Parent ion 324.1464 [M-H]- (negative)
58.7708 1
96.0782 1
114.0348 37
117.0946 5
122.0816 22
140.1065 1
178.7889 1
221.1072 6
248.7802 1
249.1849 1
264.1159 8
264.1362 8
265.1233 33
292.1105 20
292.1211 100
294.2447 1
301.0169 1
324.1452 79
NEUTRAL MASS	325.1539
FORMULA	C17H19N5O2
SMILES	COC1CN(C(=O)c2cccc3cc[nH]c23)CC1c1cn(C)nn1
NAME	7-[(3S,4S)-3-methoxy-4-(1-methyl-1H-1,2,3-triazol-4-yl)pyrrolidine-1-carbonyl]-1H-indole
INSTRUMENT	Bruker timsTOF Pro 2
COLLISION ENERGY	20/40/60 eV combined
CCS	195.6
